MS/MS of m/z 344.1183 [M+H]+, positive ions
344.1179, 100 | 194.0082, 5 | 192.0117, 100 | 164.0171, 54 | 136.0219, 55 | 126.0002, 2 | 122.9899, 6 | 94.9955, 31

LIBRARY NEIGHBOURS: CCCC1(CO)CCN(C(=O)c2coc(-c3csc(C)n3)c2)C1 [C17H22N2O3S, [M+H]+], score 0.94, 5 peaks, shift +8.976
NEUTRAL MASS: 343.1103
CANDIDATE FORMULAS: C16H17N5O2S (+2.1 ppm), C10H19F2N5O4S (-4.5 ppm), C18H18ClN3O2 (+6.6 ppm); 73 CHNOPSFCl formulas within 10 ppm
FORMULA: C16H17N5O2S
SMILES: CCc1nnc2n1CCN(C(=O)c1coc(-c3csc(C)n3)c1)C2
INSTRUMENT: Bruker timsTOF Pro 2
COLLISION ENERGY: 20/40/60 eV combined
CCS: 187.6
